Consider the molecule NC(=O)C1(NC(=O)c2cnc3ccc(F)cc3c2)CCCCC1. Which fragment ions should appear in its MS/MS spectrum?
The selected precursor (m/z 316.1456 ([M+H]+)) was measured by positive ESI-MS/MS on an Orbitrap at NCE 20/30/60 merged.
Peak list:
          mz    Abundance
     271.124          100
     316.146           18
     176.050           14
     148.055           10
     174.035            9
     164.050            8
     191.061            6
     146.040            5
     228.069            5
      96.080            5
     299.119            5
     147.048            4
     201.046            3
     188.050            3
     202.054            2
     254.098            2
